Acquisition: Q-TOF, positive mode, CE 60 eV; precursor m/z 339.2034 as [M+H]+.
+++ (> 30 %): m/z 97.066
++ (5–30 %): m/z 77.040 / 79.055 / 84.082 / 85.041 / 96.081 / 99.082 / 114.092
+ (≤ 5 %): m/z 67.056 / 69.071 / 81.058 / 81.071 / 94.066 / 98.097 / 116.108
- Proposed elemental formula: C16H26N4O4
- Propose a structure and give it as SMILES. Cc1noc(C(NC(=O)NC(C)C2CCCO2)C2CCOCC2)n1
